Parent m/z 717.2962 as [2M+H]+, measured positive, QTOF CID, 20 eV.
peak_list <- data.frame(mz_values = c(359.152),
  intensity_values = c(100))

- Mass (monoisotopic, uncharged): 358.1441
- Empirical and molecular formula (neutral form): C18H19FN4O3
